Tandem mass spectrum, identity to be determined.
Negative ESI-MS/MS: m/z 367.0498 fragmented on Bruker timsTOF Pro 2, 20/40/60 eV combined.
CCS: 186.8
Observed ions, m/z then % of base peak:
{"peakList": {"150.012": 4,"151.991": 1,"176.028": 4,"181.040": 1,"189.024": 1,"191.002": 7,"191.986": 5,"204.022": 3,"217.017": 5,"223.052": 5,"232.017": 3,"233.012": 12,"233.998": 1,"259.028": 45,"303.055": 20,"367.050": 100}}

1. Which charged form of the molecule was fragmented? [M-H]-
2. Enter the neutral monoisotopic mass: 368.0575
3. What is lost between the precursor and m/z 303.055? CHFO2
4. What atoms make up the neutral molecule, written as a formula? C16H14ClFN2O5
5. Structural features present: carboxylic acid; amide; benzene ring; morpholine; aryl fluoride; aryl chloride
6. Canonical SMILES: Cc1onc(-c2c(F)cccc2Cl)c1C(=O)N1CCOC(C(=O)O)C1
